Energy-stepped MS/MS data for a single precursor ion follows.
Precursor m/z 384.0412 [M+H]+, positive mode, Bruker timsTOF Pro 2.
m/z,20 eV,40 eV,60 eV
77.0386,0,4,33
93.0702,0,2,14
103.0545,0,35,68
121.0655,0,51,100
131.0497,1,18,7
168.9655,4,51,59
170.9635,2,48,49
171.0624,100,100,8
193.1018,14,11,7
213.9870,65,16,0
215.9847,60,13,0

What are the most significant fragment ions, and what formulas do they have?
171.0624 C9H9F2O+; 131.0497 C9H7O+; 103.0545 C8H7+; 93.0702 C7H9+; 77.0386 C6H5+
Based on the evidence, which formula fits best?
C17H16BrF2NO2
Resolved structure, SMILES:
C(F)(F)Oc1cccc(C(C)NC(=O)Cc2ccc(Br)cc2)c1
